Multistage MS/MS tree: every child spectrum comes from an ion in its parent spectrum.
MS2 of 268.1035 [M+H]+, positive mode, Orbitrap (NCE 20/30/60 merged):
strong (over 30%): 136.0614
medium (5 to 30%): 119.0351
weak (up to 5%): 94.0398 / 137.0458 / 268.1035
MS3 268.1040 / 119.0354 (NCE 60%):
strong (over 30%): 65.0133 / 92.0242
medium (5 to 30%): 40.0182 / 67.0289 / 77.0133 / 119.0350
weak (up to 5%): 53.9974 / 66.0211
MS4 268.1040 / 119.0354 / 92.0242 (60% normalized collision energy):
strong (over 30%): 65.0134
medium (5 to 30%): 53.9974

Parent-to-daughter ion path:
C10H14N5O4+, minus C5H11NO4 gives C5H3N4+, minus CHN gives C4H2N3+
Suggest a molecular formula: C10H13N5O4
Structural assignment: Nc1ncnc2c1ncn2C1OC(CO)C(O)C1O
It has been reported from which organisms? Crocus sativus, Ophiocordyceps sinensis, Panax ginseng, Isatis tinctoria and 56 more
